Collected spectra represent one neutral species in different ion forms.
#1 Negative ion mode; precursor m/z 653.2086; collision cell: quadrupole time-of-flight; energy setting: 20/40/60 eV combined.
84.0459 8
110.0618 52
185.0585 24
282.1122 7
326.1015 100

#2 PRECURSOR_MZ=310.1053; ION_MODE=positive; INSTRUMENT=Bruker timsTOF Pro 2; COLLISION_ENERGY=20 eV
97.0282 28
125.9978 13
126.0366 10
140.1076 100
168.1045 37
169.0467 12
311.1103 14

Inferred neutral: 327.1079 from 653.2086 as [2M-H]-, 327.1086 from 310.1053 as [M+H-H2O]+
- Write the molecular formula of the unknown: C16H16F3NO3
- What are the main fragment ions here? from the [M+H-H2O]+ precursor, 168.1045 C9H14NO2+; 140.1076 C8H14NO+; 97.0282 C5H5O2+
- Structure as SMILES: c1cc(C2CCN(C(=O)C3(C(=O)O)CC3)C2)cc(C(F)(F)F)c1
